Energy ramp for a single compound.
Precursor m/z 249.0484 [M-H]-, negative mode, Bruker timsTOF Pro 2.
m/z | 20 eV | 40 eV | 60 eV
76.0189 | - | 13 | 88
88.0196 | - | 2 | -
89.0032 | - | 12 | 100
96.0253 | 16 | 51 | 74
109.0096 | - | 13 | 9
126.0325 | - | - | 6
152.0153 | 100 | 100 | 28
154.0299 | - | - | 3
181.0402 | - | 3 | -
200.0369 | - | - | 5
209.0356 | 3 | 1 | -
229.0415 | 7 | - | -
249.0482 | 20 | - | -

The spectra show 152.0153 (C7H3FNO2-) as the strongest signal at low energy, with 89.0032 (C6HO-) taking its place at high energy.
Formula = C12H8F2N2O2
Smiles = O=C(Nc1cc(O)cc(F)c1)c1ccncc1F
